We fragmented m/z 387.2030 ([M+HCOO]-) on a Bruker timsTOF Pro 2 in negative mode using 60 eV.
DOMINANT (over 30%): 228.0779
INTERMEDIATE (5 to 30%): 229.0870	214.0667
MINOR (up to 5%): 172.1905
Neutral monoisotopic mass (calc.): 342.2056. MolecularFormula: C19H26N4O2. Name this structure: 1,3-dimethyl-N-{4-[2-(3-methylpyrrolidin-1-yl)ethoxy]phenyl}-1H-pyrazole-4-carboxamide. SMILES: c1(C(=O)Nc2ccc(OCCN3CCC(C)C3)cc2)cn(C)nc1C.
